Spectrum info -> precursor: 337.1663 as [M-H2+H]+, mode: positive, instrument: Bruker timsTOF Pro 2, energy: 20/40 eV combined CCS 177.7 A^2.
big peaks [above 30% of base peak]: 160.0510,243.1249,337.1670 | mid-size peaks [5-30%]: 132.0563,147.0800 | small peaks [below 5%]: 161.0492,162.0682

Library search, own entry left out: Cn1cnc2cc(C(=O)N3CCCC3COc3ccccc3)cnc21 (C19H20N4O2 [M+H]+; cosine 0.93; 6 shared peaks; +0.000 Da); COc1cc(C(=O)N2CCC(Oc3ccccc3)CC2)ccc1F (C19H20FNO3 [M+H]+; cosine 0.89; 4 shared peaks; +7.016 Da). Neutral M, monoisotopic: 338.1743. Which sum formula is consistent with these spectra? C19H22N4O2. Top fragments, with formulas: 243.1249 C13H15N4O+; 160.0510 C8H6N3O+; 132.0563 C7H6N3+. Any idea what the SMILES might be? CC(=O)N1CCCC1C1(NC(=O)c2cc(-c3ccccc3)[nH]n2)CC1. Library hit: N-[1-(1-acetylpyrrolidin-2-yl)cyclopropyl]-5-phenyl-1H-pyrazole-3-carboxamide.
